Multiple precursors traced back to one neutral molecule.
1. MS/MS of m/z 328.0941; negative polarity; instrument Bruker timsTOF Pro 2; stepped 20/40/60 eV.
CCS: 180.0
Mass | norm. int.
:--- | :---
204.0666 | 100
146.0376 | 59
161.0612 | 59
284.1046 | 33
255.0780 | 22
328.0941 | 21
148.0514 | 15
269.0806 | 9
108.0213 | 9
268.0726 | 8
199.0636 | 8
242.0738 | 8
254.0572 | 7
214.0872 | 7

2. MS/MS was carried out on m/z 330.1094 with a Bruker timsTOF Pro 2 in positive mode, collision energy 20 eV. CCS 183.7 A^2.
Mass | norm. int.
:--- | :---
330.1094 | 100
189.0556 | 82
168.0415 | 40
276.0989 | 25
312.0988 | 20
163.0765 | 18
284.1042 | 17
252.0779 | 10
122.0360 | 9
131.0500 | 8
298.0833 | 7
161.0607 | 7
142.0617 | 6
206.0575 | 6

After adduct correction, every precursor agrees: 329.1014 from 328.0941 as [M-H]-; 329.1021 from 330.1094 as [M+H]+.
1. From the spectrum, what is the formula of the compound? C16H15N3O5
2. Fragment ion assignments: from the [M-H]- precursor, 284.1046 C15H14N3O3-, 255.0780 C14H11N2O3-, 204.0666 C11H10NO3-, 161.0612 C10H9O2-, 146.0376 C7H4N3O-
3. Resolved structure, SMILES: COc1cccc2c1OCC(C(=O)Nc1ccn(CC(=O)O)n1)=C2
